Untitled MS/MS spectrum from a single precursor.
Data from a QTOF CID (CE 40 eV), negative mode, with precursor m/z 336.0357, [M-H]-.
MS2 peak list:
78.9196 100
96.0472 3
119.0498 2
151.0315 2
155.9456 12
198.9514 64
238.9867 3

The [M-H]- assignment implies a neutral mass of 336.0357 + 1.0073 = 337.0430 Da.
Elemental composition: C14H16BrN3O2, +1.1 ppm, RDBE 8.
Fragment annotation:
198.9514 C6H4BrN2O-, loss of C8H11NO
155.9456 C5H3BrN-, loss of C9H12N2O2
78.9196 Br-, loss of C14H15N3O2; bromide
The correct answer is 5-bromo-N-[2-(3,5-dimethyl-1,2-oxazol-4-yl)propan-2-yl]pyridine-3-carboxamide, C14H16BrN3O2, SMILES Cc1noc(C)c1C(C)(C)NC(=O)c1cncc(Br)c1.
